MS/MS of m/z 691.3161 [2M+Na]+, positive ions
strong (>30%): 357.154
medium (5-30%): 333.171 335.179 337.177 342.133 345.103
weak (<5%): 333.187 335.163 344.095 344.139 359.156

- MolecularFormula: C16H22N4O4
- Identify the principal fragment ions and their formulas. 357.154 C16H22N4NaO4+
- MS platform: Bruker timsTOF Pro 2
- CE: stepped 20/40/60 eV
- Collision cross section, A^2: 248.1
